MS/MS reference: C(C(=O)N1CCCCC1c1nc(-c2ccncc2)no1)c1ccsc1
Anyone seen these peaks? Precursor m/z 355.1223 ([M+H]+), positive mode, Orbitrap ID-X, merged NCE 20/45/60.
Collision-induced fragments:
abundant, >30%: 355.1220, 105.0443, 84.0803 | less abundant, 5-30%: 148.0501, 128.0701, 127.0860, 121.0392, 97.0102, 82.0647 | low abundance, <5%: 56.0492
